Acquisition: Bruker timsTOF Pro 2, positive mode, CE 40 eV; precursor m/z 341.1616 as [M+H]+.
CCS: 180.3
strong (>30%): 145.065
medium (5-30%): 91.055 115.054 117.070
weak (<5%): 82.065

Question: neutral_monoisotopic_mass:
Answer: 340.1535
Question: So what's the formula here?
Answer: C18H20N4O3
Question: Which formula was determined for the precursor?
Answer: C18H21N4O3+
Question: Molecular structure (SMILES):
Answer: O=C(NC1CC(C(=O)O)CC1n1ccnn1)c1ccc2c(c1)CCC2
